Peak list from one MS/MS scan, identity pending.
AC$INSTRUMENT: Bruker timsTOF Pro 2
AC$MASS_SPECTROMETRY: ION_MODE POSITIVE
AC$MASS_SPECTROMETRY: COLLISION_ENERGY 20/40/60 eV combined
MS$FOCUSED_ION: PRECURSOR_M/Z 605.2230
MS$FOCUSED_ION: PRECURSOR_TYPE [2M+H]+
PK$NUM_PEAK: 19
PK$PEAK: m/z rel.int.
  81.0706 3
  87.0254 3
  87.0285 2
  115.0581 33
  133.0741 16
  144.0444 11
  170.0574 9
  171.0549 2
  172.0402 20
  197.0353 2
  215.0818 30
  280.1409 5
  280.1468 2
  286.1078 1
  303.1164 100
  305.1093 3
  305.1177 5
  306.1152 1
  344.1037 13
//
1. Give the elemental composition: C16H18N2O2S
2. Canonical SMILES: CCCC1SCCN1C(=O)c1cc2ccccc2c(=O)[nH]1
3. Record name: 3-(2-propyl-1,3-thiazolidine-3-carbonyl)-1,2-dihydroisoquinolin-1-one
